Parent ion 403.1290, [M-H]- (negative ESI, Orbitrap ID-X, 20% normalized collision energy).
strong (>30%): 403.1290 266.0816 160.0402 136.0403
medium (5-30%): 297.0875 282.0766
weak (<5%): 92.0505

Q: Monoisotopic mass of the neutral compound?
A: 404.1372
Q: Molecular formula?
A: C23H20N2O5
Q: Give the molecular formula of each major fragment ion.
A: 266.0816 C16H12NO3-, 160.0402 C9H6NO2-, 136.0403 C7H6NO2-
Q: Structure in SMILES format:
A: O=C(O)c1ccc(NC(=O)C(Cc2ccc(O)cc2)NC(=O)c2ccccc2)cc1
Q: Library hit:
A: bentiromide
